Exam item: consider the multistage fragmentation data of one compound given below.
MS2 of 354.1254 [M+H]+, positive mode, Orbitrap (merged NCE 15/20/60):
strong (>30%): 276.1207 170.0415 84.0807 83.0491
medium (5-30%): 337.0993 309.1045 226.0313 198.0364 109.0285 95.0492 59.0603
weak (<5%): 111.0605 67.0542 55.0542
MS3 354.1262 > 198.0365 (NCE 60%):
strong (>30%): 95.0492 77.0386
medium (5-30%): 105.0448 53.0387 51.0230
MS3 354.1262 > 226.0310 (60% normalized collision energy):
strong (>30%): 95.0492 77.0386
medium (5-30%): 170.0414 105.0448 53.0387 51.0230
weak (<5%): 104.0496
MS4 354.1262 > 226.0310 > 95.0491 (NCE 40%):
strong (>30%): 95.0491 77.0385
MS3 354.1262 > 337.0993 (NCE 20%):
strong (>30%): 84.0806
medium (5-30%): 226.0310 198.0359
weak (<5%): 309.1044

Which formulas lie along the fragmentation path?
C16H18F2N3O4+ -(C7H12N2O2)-> C9H6F2NO2+
C16H18F2N3O4+ -(C6H12N2O)-> C10H6F2NO3+
C16H18F2N3O4+ -(H3N)-> C16H15F2N2O4+
FORMULA	C16H17F2N3O4
SMILES	C1CCCC1(NC(=O)CN1C(=O)C(F)(F)Oc2ccccc21)C(N)=O
